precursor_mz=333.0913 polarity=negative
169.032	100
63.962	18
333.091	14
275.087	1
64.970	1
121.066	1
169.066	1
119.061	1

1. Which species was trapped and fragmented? [M-H]-
2. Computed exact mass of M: 334.0987
3. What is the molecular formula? C16H18N2O4S
4. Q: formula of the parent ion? C16H17N2O4S-
5. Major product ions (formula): 169.032 C8H9O2S-; 63.962 O2S-
6. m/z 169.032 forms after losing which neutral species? C8H8N2O2
7. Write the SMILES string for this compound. O=S(=O)(c1ccccc1CC)N(CC(=O)O)Cc1cccnc1
8. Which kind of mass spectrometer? Orbitrap ID-X
9. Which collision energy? stepped or merged NCE 15/20/30/60
